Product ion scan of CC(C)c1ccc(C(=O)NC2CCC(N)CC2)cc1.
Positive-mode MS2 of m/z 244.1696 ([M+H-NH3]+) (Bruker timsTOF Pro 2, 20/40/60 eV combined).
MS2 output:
strong (>30%): 147.081 [C10H11O+] 164.108 [C10H14NO+] 244.170 [C16H22NO+]
medium (5-30%): 77.039 [C6H5+] 79.055 [C6H7+] 81.070 [C6H9+] 91.054 [C7H7+] 119.086 [C9H11+]
weak (<5%): 104.062 [C8H8+] 105.034 [C7H5O+] 117.071 [C9H9+] 122.061 [C7H8NO+]
CCS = 162.3
